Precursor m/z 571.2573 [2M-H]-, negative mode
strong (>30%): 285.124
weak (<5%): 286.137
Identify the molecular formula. C16H18N2O3. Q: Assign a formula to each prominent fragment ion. 285.124 C16H17N2O3-. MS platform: Bruker timsTOF Pro 2. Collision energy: 20 eV. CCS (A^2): 219.2.
